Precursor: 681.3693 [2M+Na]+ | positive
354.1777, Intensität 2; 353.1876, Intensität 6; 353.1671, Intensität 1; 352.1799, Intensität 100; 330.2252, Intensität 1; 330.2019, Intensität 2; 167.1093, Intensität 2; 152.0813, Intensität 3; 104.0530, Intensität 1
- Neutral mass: 329.1903
- Anyone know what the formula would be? C19H24FN3O
- Annotated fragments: 352.1799 C19H24FN3NaO+
- Annotated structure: Cn1cc(CC(=O)N(CCc2cccc(F)c2)C2CCCC2)cn1
- Which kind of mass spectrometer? Bruker timsTOF Pro 2
- CE: 60 eV
- Collision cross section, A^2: 253.5
